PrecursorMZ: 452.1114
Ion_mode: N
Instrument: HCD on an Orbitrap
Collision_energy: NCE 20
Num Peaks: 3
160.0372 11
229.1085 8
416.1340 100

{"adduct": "[M+Cl]-", "formula": "C20H18F3N5O2", "neutral_losses": "ClH (hydrogen chloride) to 416.1340", "rdbe": "13", "smiles": "FC(F)(F)c1ccc(NC(=O)N2CCN(c3ccc(-c4ccco4)nn3)CC2)cc1"}
